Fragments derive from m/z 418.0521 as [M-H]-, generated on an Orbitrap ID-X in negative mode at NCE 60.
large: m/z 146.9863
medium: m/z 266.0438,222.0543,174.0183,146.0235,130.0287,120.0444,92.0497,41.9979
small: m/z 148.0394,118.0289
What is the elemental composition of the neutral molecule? C18H11F6NO4
Give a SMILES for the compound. O=C(Nc1ccc2c(c1)COC2=O)c1ccc(OC(F)(F)C(F)C(F)(F)F)cc1
